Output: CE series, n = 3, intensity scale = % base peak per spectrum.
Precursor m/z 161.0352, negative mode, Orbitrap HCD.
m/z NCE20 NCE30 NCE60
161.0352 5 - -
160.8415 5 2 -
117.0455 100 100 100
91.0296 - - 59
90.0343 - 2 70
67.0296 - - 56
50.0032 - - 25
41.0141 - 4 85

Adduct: [M-H]-
Formula: C8H6N2O2
Smiles: c1cc(C(=O)O)cn2cncc12
